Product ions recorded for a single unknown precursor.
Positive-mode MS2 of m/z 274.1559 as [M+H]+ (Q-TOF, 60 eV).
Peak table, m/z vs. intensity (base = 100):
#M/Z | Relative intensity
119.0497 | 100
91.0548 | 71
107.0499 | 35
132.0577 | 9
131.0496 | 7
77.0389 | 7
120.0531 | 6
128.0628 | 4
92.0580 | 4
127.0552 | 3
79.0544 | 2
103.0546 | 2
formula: C15H19N3O2
name: 4-{1-[(5-methyl-1,2,4-oxadiazol-3-yl)methyl]piperidin-4-yl}phenol
smiles: Cc1nc(CN2CCC(c3ccc(O)cc3)CC2)no1
